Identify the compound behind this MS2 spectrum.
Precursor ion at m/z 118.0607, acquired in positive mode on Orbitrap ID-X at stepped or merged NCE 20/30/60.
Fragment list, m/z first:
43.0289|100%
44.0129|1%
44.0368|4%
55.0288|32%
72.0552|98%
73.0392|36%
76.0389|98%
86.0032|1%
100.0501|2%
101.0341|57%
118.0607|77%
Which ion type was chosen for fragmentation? [M+H]+. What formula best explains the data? C3H7N3O2. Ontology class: Organic acids and derivatives / Carboxylic acids and derivatives. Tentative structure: N(CC(=O)O)=C(N)N. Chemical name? glycocyamine. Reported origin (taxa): Homo sapiens.
